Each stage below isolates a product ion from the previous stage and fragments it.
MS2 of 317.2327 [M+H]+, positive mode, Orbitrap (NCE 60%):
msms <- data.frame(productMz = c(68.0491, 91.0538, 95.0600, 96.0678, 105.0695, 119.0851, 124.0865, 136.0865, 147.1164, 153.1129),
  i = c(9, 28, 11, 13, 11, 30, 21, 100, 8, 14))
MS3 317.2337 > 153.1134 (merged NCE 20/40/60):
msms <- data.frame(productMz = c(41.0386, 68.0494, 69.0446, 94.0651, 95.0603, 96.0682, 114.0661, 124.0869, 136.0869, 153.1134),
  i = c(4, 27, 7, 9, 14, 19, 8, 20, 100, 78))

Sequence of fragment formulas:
C18H29N4O+ -(C11H16O)-> C7H13N4+
FORMULA	C18H28N4O
SMILES	Cn1nc(C2CC2)nc1CNC1(CO)C2CC3CC(C2)CC1C3
